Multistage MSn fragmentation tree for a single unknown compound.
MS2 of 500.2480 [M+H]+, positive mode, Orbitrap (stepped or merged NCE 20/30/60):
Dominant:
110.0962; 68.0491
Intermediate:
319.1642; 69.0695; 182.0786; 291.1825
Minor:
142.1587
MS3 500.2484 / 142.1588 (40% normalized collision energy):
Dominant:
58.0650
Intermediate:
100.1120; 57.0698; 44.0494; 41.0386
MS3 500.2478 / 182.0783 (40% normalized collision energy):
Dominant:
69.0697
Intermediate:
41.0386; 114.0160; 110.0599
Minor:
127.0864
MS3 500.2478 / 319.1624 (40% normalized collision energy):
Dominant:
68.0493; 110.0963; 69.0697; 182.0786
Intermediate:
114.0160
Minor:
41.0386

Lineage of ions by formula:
C23H33F3N5O4+, minus C16H22N4O3 gives C7H11F3NO+
C23H33F3N5O4+, minus C8H11N3O2 gives C15H22F3N2O2+
{"formula": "C23H32F3N5O4", "smiles": "CC(C)(C)C(NC(=O)C(F)(F)F)C(=O)N1CC2C(C1C(=O)NC(C#N)CC1CCNC1=O)C2(C)C", "name": "Nirmatrelvir"}
